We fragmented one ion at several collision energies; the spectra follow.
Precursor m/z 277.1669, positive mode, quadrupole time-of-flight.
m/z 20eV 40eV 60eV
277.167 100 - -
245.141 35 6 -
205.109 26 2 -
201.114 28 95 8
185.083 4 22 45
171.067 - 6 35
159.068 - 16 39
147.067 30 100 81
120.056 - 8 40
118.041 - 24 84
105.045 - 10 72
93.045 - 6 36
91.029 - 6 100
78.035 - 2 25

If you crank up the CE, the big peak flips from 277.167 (C14H21N4O2+) to 91.029 (C5H3N2+).
{"adduct": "[M+H]+", "fragments": "245.141 C13H17N4O+, 205.109 C10H13N4O+, 201.114 C11H13N4+, 185.083 C10H9N4+, 171.067 C9H7N4+, 159.068 C8H7N4+, 147.067 C7H7N4+, 120.056 C6H6N3+", "formula": "C14H20N4O2", "smiles": "COCC1CN(c2nc(C)cc(C#N)n2)CC(C)(C)O1"}
